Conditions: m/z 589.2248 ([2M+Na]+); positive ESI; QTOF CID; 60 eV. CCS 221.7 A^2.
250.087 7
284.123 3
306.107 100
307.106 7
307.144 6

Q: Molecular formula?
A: C12H17N3O5
